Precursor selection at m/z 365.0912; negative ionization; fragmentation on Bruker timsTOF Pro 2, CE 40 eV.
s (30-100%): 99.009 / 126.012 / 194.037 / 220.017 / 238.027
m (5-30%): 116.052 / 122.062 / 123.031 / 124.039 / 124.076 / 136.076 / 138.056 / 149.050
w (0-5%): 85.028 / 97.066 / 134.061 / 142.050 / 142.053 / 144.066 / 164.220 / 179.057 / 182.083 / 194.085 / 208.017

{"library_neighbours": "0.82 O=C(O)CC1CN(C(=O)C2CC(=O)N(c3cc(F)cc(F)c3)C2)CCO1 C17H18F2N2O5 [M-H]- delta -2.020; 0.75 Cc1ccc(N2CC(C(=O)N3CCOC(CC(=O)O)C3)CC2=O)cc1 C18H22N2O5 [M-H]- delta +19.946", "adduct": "[M-H]-", "neutral_mass": "366.0982", "candidate_formulas": "C16H19FN4OS2 (+0.1 ppm), C17H19ClN2O5 (+0.6 ppm), C14H19FO10 (+6.1 ppm), C15H16ClFN6O2 (-6.2 ppm); 138 CHNOPSFCl formulas within 10 ppm", "formula": "C17H19ClN2O5", "smiles": "O=C(O)CC1CN(C(=O)C2CC(=O)N(c3ccccc3Cl)C2)CCO1"}
